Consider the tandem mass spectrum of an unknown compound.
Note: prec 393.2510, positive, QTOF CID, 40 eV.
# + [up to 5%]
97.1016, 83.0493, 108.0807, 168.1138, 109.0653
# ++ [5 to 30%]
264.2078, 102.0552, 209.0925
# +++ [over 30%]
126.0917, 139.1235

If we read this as [M+H]+, the neutral should be 393.2510 - 1.0073 = 392.2437 Da.
Searched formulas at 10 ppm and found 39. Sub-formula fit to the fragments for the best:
C13H32N10O2S +1.7 ppm, 100%
C18H29FN8O -2.8 ppm, 100%
C20H32N4O4 +3.5 ppm, 100%
Result: C20H32N4O4 (+3.5 ppm, RDBE 7). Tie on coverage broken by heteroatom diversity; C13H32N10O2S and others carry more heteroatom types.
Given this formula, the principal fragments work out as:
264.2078 C15H26N3O+, loss of C5H7NO3
209.0925 C10H13N2O3+, loss of C10H20N2O
139.1235 C8H15N2+, loss of C12H18N2O4
126.0917 C7H12NO+, loss of C13H21N3O3
102.0552 C4H8NO2+, loss of C16H25N3O2
Candidate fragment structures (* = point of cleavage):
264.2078 *N1CCCC(Cc2nc(C3CCCCCC3)no2)C1
209.0925 *COC(=O)NCC(=O)N1CCCC(C*)C1
102.0552 *CNC(=O)OCC
It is ethyl N-(2-{3-[(3-cycloheptyl-1,2,4-oxadiazol-5-yl)methyl]piperidin-1-yl}-2-oxoethyl)carbamate, C20H32N4O4; SMILES string CCOC(=O)NCC(=O)N1CCCC(Cc2nc(C3CCCCCC3)no2)C1.
